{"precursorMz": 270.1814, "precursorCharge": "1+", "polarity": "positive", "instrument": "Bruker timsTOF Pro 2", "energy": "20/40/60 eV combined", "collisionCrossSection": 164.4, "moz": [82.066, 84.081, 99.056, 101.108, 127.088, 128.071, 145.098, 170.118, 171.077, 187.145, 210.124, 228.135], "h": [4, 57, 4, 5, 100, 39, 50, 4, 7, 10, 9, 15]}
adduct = [M+H]+
fragments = 145.098 C6H13N2O2+, 127.088 C6H11N2O+, 84.081 C5H10N+
formula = C13H23N3O3
rdbe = 4
smiles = CC(C)OC(=O)N1CCC(NC(=O)NC2CC2)CC1
name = propan-2-yl 4-[(cyclopropylcarbamoyl)amino]piperidine-1-carboxylate
